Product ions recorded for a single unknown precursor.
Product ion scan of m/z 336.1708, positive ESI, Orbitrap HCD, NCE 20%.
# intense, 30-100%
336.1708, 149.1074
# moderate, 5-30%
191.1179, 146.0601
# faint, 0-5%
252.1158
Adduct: [M+H]+
Neutral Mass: 335.1634
Fragments: 191.1179 C11H15N2O+, 149.1074 C9H13N2+, 146.0601 C9H8NO+
Formula: C20H21N3O2
Rdbe: 12
Smiles: O=C1CC(CC(=O)N(Cc2ccccn2)C2CC2)c2ccccc2N1
